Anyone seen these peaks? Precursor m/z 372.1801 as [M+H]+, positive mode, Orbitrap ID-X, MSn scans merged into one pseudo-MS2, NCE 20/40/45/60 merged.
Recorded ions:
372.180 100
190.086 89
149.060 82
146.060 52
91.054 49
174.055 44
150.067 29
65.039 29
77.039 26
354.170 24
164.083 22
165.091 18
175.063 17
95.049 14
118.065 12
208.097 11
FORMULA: C21H25NO5
NAME: Corynoxidine
SMILES: COc1cc2c(cc1OC)C1Cc3ccc(OC)c(OC)c3C[N+]1([O-])CC2
